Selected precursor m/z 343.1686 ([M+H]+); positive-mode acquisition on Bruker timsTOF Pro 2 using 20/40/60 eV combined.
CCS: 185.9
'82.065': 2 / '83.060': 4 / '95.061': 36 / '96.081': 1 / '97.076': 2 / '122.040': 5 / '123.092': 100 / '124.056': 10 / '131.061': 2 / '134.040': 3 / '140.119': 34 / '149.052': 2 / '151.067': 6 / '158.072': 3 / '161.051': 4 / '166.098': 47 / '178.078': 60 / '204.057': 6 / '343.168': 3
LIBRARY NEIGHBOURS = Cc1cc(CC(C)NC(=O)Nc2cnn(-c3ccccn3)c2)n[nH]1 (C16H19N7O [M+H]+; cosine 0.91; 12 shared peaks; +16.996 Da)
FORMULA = C17H19FN6O
GROUPS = urea, benzene ring, pyrazole, aryl fluoride
SMILES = Cc1cc(CC(C)NC(=O)Nc2cnn(-c3ccccc3F)c2)n[nH]1
NAME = 1-[1-(2-fluorophenyl)-1H-pyrazol-4-yl]-3-[1-(5-methyl-1H-pyrazol-3-yl)propan-2-yl]urea
